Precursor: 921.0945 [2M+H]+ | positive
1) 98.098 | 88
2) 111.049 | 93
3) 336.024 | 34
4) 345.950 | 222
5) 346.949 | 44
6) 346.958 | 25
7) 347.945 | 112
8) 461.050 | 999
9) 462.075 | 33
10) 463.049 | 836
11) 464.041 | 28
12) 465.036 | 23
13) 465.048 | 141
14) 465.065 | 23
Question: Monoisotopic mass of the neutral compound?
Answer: 460.0427
Question: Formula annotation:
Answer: C19H19Cl2FN2O4S
Question: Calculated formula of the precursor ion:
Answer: C38H39Cl4F2N4O8S2+
Question: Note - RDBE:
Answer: 10
Question: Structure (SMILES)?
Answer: CC1CN(C(=O)c2cc(S(=O)(=O)Nc3ccccc3F)c(Cl)cc2Cl)CC(C)O1
Question: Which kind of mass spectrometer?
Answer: Bruker timsTOF Pro 2
Question: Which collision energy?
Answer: 20/40/60 eV combined
Question: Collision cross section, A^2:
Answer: 272.7
